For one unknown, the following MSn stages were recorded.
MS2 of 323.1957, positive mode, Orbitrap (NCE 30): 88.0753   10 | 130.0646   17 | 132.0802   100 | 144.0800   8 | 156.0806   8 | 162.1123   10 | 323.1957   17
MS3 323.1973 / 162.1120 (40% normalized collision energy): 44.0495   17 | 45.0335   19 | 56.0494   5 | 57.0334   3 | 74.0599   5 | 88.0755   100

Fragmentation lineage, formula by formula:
C17H27N2O4+, minus C10H11NO gives C7H16NO3+
Which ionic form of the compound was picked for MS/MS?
[M+H]+
Molecular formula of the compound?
C17H26N2O4
Compound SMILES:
COCC(O)CN(CCO)CC(O)Cn1ccc2ccccc21
Name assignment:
1-[(2-HYDROXY-3-METHOXYPROPYL)(2-HYDROXYETHYL)AMINO]-3-(1H-INDOL-1-YL)PROPAN-2-OL
